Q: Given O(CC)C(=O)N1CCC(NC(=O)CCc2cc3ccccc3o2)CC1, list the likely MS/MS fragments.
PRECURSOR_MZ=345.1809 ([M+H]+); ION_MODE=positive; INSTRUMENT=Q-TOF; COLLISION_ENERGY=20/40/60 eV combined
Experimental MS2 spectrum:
77.0390 (41, C6H5+), 82.0654 (40, C5H8N+), 84.0810 (354, C5H10N+), 99.0560 (42), 103.0549 (43, C8H7+), 110.0606 (27, C6H8NO+), 112.1130 (50, C7H14N+), 127.0873 (590, C6H11N2O+), 128.0712 (199, C6H10NO2+), 131.0499 (999, C9H7O+), 145.0657 (25, C10H9O+), 154.0864 (20, C8H12NO2+), 156.1024 (208, C8H14NO2+), 171.0446 (30, C11H7O2+), 173.1289 (114, C8H17N2O2+), 190.0854 (24, C11H12NO2+), 198.0550 (27, C12H8NO2+), 281.1283 (60, C17H17N2O2+), 299.1390 (740, C17H19N2O3+), 345.1804 (95, C19H25N2O4+)
Ion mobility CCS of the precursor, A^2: 183.2
